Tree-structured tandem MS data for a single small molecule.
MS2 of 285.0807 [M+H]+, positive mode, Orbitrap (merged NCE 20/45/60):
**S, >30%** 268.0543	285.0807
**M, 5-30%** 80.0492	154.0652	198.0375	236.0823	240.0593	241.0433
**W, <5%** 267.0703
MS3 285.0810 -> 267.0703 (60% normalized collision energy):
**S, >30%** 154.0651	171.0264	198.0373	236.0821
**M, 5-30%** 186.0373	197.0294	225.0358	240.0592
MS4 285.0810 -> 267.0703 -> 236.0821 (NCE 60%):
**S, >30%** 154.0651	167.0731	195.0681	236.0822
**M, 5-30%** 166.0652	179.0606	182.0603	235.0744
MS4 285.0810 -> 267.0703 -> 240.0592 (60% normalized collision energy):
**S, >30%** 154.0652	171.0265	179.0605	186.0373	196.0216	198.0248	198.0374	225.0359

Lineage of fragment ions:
C14H13N4OS+ -(H2O)-> C14H11N4S+ -(CHN)-> C13H10N3S+
- What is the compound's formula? C14H12N4OS
- Identify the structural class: Diazanaphthalenes / Benzodiazines
- Annotation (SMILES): Cc1ccc2[nH]c(N)nc(=O)c2c1Sc1ccncc1
- Molecule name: Nolatrexed
